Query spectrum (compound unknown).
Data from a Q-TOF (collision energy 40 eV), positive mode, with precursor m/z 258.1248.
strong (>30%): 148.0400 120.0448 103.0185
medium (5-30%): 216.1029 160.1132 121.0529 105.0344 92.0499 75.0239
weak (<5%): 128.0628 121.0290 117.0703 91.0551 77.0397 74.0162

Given [M+H]+, one obtains M = 258.1248 - 1.0073 = 257.1175 Da.
10 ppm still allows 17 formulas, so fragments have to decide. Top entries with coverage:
C6H17ClFN7O +3.1 ppm, 62%
C14H15N3O2 +4.3 ppm, 94%
C6H20ClN7S -5.5 ppm, 42%
C11H19ClF3N +6.7 ppm, 38%
C9H16ClN7 +7.6 ppm, 51%
Scoring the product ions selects C14H15N3O2 (mass error +4.3 ppm, RDBE 9).
Fragment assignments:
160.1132 C11H14N+, loss of C3H2N2O2
121.0529 C7H7NO+, loss of C7H9N2O
120.0448 C7H6NO+, loss of C7H10N2O
105.0344 C7H5O+, loss of C7H11N3O; benzoyl
103.0185 C7H3O+, loss of C7H13N3O
92.0499 C6H6N+, loss of C8H10N2O2
77.0397 C6H5+, loss of C8H11N3O2; phenyl
75.0239 C6H3+, loss of C8H13N3O2
What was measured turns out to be O=C(NC1CCCC1)c1ccc(-c2ncno2)cc1, i.e. C14H15N3O2.
